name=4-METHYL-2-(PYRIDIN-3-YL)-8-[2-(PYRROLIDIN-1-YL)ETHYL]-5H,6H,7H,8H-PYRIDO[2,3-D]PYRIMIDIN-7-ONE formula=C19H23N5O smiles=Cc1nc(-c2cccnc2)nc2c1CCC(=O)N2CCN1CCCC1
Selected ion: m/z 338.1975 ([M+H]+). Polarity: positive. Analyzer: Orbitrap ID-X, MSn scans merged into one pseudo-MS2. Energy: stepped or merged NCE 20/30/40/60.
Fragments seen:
m/z 338.197 rel 51 ann C19H24N5O+
m/z 267.124 rel 100 ann C15H15N4O+
m/z 239.129 rel 29 ann C14H15N4+
m/z 225.114 rel 23 ann C13H13N4+
m/z 224.106 rel 3
m/z 223.098 rel 3 ann C13H11N4+
m/z 184.087 rel 8 ann C11H10N3+
m/z 143.060 rel 5
m/z 105.045 rel 8 ann C6H5N2+
m/z 94.065 rel 4 ann C6H8N+
m/z 80.049 rel 8 ann C5H6N+
m/z 53.039 rel 4 ann C4H5+
